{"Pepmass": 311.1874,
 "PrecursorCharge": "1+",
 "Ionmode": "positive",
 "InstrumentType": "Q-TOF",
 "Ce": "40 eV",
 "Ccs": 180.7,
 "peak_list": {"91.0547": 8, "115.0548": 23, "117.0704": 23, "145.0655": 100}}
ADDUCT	[M+H]+
CANDIDATE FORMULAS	C15H23FN4O2 (-1.2 ppm), C18H22N4O (+2.5 ppm), C8H20F2N10O (+3.7 ppm), C14H30O5S (-4.1 ppm); 23 CHNOPSFCl formulas within 10 ppm
FORMULA	C18H22N4O
PRECURSOR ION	C18H23N4O+
SMILES	O=C(c1cccc(C2CC2)c1)N1CCC(Cn2cnnc2)CC1
